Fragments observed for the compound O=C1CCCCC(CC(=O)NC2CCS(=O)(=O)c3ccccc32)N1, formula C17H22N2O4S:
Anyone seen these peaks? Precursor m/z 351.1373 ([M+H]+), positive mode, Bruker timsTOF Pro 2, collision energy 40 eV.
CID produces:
TALL (30-100%) | 112.0763 [C6H10NO+]; 181.0321 [C9H9O2S+]
MEDIUM (5-30%) | 84.0809 [C5H10N+]; 116.0628 [C9H8+]; 117.0699 [C9H9+]; 135.0267 [C8H7S+]; 137.0597 [C8H9O2+]; 154.0873 [C8H12NO2+]
Collision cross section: 173.8
